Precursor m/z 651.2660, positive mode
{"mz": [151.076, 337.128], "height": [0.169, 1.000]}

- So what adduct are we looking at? [2M+Na]+
- So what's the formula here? C16H18N4O3
- Key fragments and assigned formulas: 337.128 C16H18N4NaO3+; 151.076 C9H11O2+
- Which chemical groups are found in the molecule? methoxy, benzene ring, pyrazole
- Any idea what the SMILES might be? c1cc(Cc2noc(-c3cc(CC)[nH]n3)n2)cc(OC)c1OC
- What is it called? 3-[(3,4-dimethoxyphenyl)methyl]-5-(5-ethyl-1H-pyrazol-3-yl)-1,2,4-oxadiazole
- Instrument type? Bruker timsTOF Pro 2
- Collision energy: 40 eV
- Collision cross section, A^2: 238.0
